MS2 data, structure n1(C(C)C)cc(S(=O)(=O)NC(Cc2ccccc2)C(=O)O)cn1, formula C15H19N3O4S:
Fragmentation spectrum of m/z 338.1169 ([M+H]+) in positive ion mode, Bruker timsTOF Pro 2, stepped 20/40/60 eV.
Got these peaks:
338.1176/45.0
296.0711/18.0
292.1125/5.5
250.0653/67.6
173.0388/3.3
130.9916/25.9
120.0813/100.0
119.0733/7.6
118.0657/4.7
103.0548/17.4
91.0547/4.0
77.0393/4.2
